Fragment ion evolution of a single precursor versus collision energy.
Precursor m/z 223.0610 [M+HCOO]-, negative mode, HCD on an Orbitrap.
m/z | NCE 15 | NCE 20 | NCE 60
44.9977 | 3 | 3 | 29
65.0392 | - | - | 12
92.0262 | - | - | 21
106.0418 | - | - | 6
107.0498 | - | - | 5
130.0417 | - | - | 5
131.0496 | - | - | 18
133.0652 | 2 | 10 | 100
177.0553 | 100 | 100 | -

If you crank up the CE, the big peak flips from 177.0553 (C10H9O3-) to 133.0652 (C9H9O-).
{"fragments": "177.0553 C10H9O3-, 133.0652 C9H9O-, 131.0496 C9H7O-, 92.0262 C6H4O-, 65.0392 C5H5-, 44.9977 CHO2-", "formula": "C10H10O3", "name": "2-(3-hydroxyphenyl)cyclopropane-1-carboxylic acid", "smiles": "O=C(O)C1CC1c1cccc(O)c1"}
